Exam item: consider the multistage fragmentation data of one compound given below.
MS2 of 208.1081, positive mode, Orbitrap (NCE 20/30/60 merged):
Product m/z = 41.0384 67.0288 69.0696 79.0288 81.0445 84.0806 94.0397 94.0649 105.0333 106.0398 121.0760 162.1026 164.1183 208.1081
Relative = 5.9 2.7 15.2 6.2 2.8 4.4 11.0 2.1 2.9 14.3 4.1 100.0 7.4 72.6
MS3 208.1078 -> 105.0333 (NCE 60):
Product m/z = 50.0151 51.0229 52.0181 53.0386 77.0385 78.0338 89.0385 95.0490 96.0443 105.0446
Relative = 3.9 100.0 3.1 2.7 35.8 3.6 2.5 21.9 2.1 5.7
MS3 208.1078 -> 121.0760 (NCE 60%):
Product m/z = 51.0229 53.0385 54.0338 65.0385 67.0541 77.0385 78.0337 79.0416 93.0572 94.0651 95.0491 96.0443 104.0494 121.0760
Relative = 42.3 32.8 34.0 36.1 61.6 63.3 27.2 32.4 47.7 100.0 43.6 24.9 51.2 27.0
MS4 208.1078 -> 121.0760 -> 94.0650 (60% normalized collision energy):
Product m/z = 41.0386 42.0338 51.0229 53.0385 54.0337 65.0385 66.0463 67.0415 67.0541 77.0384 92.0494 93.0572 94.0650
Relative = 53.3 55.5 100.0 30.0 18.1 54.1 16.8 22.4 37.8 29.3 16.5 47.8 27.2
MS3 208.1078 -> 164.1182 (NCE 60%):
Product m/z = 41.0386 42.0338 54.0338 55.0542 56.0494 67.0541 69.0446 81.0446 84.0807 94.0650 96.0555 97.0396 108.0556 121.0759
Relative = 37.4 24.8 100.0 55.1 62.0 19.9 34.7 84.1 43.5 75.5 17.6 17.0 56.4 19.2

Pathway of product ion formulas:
C10H14N3O2+ -(CO2)-> C9H14N3+
Q: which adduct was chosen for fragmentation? [M+H]+. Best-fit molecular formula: C10H13N3O2. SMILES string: n1ccc(C(=O)O)nc1N1CCCCC1.
